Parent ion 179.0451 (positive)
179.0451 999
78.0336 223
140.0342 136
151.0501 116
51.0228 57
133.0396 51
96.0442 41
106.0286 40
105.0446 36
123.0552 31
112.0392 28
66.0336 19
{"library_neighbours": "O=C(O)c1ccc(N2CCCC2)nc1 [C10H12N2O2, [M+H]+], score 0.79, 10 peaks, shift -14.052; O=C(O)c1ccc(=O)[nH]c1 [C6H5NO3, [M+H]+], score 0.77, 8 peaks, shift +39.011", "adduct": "[M+H]+", "candidate_formulas": "C8H6N2O3 (-0.1 ppm), C6H8F2N2S (+1.1 ppm)", "formula": "C8H6N2O3", "fragments": "151.0501 C7H7N2O2+, 133.0396 C7H5N2O+, 105.0446 C6H5N2+", "smiles": "c1c(C(=O)O)ccc2nc(O)cn12", "instrument": "Orbitrap ID-X", "collision_energy": "merged NCE 15/20/45/60"}
